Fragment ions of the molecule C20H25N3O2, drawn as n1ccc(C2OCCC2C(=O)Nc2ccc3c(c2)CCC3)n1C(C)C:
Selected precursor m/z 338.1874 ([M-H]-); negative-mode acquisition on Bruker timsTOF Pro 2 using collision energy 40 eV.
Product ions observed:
# Tall (30-100%)
132.0820 [C9H10N-]
# Medium (5-30%)
107.0622 [C6H7N2-] 177.0672 [C9H9N2O2-] 67.0195 [C4H3O-] 130.0663 [C9H8N-] 149.1088 [C9H13N2-] 338.1879 [C20H24N3O2-]
# Short (0-5%)
200.1084 [C13H14NO-] 310.1562 [C18H20N3O2-] 85.0293 [C4H5O2-] 106.0538 [C6H6N2-] 151.0873 [C8H11N2O-]
CCS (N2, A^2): 189.0
